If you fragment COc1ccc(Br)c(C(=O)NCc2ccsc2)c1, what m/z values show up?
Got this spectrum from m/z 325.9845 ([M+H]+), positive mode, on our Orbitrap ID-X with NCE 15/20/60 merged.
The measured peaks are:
53.038 21
78.046 38
97.010 999
124.051 57
169.935 22
212.954 793
241.981 127
325.984 217
